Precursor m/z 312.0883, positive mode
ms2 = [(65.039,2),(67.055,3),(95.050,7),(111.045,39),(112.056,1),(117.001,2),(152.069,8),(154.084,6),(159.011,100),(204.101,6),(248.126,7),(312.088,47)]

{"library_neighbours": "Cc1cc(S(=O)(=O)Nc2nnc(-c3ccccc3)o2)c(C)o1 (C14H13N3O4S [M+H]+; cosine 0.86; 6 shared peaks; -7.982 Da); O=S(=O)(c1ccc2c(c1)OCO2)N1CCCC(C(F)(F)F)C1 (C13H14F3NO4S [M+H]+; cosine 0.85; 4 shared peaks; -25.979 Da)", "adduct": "[M+H]+", "formula": "C12H16F3NO3S", "fragments": "159.011 C6H7O3S+; 154.084 C6H11F3N+; 152.069 C6H9F3N+", "groups": "sulfonamide, furan, trifluoromethyl", "smiles": "FC(F)(F)CC1(C)CN(S(=O)(=O)c2cc(C)oc2C)C1", "instrument": "Bruker timsTOF Pro 2", "collision_energy": "stepped 20/40/60 eV", "ccs": "160.2"}
